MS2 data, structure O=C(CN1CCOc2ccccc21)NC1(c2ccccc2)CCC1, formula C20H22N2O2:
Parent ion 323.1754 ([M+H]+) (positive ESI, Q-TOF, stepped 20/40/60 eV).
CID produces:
**Major, over 30%** 131.086, 148.077, 91.055, 103.055
**Moderate, 5 to 30%** 193.098, 116.063, 129.071, 120.045, 77.039
**Minor, up to 5%** 115.055
CCS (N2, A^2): 175.9
